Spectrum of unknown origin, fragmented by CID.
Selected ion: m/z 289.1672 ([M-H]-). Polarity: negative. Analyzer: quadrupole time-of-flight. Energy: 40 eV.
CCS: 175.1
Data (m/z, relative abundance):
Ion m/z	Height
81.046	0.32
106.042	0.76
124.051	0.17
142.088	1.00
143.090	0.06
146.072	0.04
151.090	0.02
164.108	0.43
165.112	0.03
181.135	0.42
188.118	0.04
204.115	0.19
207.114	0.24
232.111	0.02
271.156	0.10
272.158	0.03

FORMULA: C15H22N4O2
SMILES: C=CCNC(=O)C1(NC(=O)c2cc(C)n[nH]2)CCCCC1
NAME: 3-methyl-N-{1-[(prop-2-en-1-yl)carbamoyl]cyclohexyl}-1H-pyrazole-5-carboxamide
